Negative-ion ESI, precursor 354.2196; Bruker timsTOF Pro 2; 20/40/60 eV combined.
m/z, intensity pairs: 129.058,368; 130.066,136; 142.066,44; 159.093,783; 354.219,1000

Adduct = [M-H]-
Neutral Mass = 355.2260
Precursor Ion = C21H28N3O2-
Formula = C21H29N3O2
Groups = urea; benzene ring; indole
Smiles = C1CC2(CCO1)CCC(NC(=O)NCCc1cccc3[nH]ccc13)CC2
Name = 3-[2-(1H-indol-4-yl)ethyl]-1-{3-oxaspiro[5.5]undecan-9-yl}urea
